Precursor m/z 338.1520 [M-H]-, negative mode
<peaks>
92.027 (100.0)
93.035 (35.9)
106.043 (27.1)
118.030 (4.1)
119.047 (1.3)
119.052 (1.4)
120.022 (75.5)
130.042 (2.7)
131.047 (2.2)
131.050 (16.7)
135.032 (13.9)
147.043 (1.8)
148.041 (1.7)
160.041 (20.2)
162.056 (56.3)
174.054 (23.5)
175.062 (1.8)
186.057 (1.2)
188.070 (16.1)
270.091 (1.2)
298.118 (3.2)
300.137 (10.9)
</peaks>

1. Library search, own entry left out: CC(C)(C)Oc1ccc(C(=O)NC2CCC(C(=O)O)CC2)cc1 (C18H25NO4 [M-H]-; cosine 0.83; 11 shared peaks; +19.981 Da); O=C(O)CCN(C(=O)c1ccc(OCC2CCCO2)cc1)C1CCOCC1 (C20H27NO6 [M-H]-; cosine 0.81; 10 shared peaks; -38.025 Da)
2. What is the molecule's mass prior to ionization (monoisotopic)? 339.1583
3. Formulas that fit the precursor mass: C11H23ClFN7O2 (+2.1 ppm), C19H21N3O3 (+2.9 ppm), C16H25ClF3NO (+4.7 ppm), C16H23ClFN5 (-9.8 ppm), C12H26N3O6P (+9.9 ppm); 44 CHNOPSFCl formulas within 10 ppm
4. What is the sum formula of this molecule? C19H21N3O3
5. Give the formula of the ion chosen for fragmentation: C19H20N3O3-
6. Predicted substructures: amide; benzene ring; pyrazole; alkyne
7. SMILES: C#CCOc1ccc(C(=O)NC2CCOC(c3ccnn3C)C2)cc1
8. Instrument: Bruker timsTOF Pro 2
9. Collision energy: 40 eV
10. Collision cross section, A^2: 190.7
